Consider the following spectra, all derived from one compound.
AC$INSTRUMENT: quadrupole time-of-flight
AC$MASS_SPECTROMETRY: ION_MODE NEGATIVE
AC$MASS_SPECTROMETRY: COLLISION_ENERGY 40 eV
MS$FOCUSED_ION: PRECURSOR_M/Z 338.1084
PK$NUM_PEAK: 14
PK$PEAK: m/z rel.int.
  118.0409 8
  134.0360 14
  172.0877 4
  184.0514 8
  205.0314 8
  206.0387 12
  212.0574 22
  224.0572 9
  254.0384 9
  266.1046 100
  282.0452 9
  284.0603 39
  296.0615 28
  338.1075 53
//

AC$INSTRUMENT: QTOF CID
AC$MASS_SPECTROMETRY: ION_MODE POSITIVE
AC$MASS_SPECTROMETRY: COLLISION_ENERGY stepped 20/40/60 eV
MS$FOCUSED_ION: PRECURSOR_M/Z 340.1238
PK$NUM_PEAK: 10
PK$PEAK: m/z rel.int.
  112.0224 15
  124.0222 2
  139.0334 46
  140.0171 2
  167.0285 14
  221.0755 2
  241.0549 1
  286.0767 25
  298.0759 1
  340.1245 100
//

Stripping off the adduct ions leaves 339.1157 from 338.1084 as [M-H]-; 339.1165 from 340.1238 as [M+H]+.
1. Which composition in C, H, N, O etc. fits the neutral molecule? C17H17N5OS
2. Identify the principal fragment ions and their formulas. from the [M-H]- precursor, 296.0615 C14H10N5OS-, 284.0603 C13H10N5OS-, 282.0452 C13H8N5OS-, 206.0387 C9H8N3OS-, 205.0314 C9H7N3OS-
3. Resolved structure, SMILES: Cc1csc(-c2cnc(C=Cc3ccnn3CC3CC3)[nH]c2=O)n1
